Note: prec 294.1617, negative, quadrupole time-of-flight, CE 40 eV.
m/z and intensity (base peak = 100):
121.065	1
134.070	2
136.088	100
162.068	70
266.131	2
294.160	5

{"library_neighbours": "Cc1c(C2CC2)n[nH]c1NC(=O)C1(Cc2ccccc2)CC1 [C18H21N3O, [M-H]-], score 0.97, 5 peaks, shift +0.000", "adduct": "[M-H-H2O]-", "formula": "C18H23N3O2", "fragments": "162.068 C8H8N3O-, 136.088 C7H10N3-", "groups": "amide; methoxy; benzene ring; imidazole", "smiles": "COc1ccccc1C(C)CC(=O)NC1CCc2nccn2C1"}
